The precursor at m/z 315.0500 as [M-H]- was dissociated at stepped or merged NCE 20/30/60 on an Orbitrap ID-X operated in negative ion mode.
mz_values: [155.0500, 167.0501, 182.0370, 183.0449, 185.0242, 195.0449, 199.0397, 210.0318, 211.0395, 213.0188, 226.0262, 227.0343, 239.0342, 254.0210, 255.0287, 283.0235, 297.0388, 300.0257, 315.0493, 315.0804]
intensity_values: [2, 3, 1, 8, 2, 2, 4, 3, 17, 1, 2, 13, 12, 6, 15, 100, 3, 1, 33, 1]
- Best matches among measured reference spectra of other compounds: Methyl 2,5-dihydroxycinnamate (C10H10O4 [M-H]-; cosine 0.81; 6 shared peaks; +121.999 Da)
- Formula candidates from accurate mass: C10H13N4O6P (0.0 ppm), C9H17FN2O5S2 (+3.1 ppm), C16H12O7 (-3.2 ppm); 42 CHNOPSFCl formulas within 5 ppm
- Chemical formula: C16H12O7
- Rings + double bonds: 11
- Any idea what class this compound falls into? Benzenoids > Anthracenes > Anthraquinones
- Identify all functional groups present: ketone; phenol; methoxy; benzene ring
- Give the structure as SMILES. O(C)Cc1c(O)cc2c(c1O)C(=O)c1c(O)cc(O)cc1C2=O
- What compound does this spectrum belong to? 1,3,6,8-tetrahydroxy-2-(methoxymethyl)anthracene-9,10-dione
